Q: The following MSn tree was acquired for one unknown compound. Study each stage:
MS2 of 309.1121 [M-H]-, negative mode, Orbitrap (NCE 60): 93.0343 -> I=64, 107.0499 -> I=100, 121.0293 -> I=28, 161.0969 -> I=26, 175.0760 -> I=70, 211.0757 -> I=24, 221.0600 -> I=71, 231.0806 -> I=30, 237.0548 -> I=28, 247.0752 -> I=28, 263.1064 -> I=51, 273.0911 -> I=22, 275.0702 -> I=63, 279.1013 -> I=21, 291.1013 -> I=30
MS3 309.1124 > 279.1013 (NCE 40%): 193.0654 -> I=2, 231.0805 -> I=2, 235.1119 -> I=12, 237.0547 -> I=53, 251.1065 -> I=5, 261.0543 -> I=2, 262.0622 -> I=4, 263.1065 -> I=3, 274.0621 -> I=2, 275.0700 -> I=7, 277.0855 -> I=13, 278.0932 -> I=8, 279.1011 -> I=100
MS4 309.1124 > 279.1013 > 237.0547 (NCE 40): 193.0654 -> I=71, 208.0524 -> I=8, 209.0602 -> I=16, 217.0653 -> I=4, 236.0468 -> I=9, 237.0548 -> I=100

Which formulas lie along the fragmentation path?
C19H17O4- -(CH2O)-> C18H15O3- -(C3H6)-> C15H9O3-
- Assigned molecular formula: C19H18O4
- Compound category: Phenanthrols
- Putative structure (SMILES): CC1Cc2ccc3c(c2C(O)C1)C(=O)c1cccc(O)c1C3O
